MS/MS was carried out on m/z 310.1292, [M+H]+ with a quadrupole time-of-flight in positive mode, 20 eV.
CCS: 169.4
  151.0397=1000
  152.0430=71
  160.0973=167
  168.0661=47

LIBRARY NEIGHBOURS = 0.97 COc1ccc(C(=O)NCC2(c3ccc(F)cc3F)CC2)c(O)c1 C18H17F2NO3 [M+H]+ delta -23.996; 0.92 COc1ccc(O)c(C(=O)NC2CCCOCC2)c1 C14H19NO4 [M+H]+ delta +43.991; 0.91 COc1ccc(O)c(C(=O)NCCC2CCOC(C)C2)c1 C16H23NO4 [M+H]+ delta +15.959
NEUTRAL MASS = 309.1212
FORMULA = C15H19NO6
PRECURSOR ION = C15H20NO6+
FRAGMENTS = 168.0661 C8H10NO3+; 160.0973 C7H14NO3+; 151.0397 C8H7O3+
SMILES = COc1ccc(C(=O)NC2(CC(=O)O)CCOCC2)c(O)c1
